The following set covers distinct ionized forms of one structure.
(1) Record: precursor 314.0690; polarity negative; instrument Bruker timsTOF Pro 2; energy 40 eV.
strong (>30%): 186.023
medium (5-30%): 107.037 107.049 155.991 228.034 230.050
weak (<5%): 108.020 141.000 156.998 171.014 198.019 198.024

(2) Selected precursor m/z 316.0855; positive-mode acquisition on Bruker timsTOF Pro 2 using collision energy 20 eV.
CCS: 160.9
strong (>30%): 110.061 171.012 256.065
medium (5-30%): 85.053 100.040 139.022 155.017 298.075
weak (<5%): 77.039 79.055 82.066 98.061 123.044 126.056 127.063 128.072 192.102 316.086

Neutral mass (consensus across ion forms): 315.0763 from 314.0690 as [M-H]-; 315.0782 from 316.0855 as [M+H]+
{"formula": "C13H17NO6S", "fragments": "from the [M-H]- precursor, 141.000 C6H5O2S-; 107.049 C7H7O-; 107.037 C6H5NO-", "smiles": "N1(S(=O)(=O)c2ccccc2OC)CCOC(CC(=O)O)C1"}
